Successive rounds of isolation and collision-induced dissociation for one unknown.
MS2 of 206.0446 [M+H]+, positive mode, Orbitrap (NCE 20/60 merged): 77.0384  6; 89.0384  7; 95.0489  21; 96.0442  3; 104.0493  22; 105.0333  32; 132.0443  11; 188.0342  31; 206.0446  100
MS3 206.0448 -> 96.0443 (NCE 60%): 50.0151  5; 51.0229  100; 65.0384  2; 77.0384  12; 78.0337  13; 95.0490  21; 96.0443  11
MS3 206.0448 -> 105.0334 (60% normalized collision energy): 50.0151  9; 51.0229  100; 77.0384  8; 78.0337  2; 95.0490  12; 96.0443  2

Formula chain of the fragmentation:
C10H8NO4+ -(C5H2O3)-> C5H6NO+
{"formula": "C10H7NO4", "smiles": "O=C(O)c1ccc(-c2ccco2)[nH]c1=O"}
